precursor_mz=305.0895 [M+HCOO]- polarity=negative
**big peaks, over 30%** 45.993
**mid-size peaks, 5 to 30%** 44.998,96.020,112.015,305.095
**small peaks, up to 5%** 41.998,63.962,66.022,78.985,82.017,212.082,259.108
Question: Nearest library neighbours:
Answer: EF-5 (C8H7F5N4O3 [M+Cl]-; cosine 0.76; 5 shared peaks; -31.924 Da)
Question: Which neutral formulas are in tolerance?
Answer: C11H20Cl2F2 (+1.1 ppm), C12H12N4O3 (+1.4 ppm), C6H18Cl2N6O (-2.4 ppm), C12H20O2S2 (+3.2 ppm), C10H17N2O4P (-5.0 ppm); 13 CHNOPSFCl formulas within 5 ppm
Question: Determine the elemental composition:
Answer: C12H12N4O3
Question: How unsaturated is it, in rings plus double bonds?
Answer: 9
Question: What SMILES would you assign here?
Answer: c1cccc(CNC(=O)Cn2ccnc2[N+](=O)[O-])c1
Question: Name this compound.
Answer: Benznidazole
Question: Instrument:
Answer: Orbitrap ID-X, MSn scans merged into one pseudo-MS2
Question: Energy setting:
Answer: merged NCE 15/20/40/60
